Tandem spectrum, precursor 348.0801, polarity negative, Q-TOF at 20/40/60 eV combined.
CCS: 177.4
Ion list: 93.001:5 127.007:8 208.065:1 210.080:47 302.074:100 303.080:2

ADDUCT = [M+HCOO]-
NEUTRAL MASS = 303.0808
FORMULA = C12H18ClN3O2S
FRAGMENTS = 302.074 C12H17ClN3O2S-; 210.080 C10H13ClN3-; 93.001 C2H5O2S-
GROUPS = sulfonamide; pyridine; piperidine; aryl chloride
SMILES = c1cc(NC2CCN(S(=O)(=O)CC)CC2)ncc1Cl
